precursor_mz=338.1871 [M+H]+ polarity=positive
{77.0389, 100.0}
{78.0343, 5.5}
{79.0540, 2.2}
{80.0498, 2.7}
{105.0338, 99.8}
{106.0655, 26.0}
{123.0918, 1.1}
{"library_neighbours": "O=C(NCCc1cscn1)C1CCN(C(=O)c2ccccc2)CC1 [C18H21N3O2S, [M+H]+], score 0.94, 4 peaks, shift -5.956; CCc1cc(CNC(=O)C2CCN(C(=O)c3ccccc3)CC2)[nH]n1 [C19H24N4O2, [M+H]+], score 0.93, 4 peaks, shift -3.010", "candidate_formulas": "C20H23N3O2 (+2.4 ppm), C18H28NO3P (-2.5 ppm), C12H24F5N3O2 (+2.8 ppm), C13H20FN9O (+6.9 ppm), C17H27N3O2S (-7.6 ppm); 30 CHNOPSFCl formulas within 10 ppm", "formula": "C20H23N3O2", "precursor_ion": "C20H24N3O2+", "fragments": "106.0655 C7H8N+; 105.0338 C7H5O+; 77.0389 C6H5+", "rdbe": "11", "smiles": "CC(NC(=O)C1CCCN(C(=O)c2ccccc2)C1)c1cccnc1", "instrument": "Bruker timsTOF Pro 2", "collision_energy": "60 eV", "ccs": "176.0"}
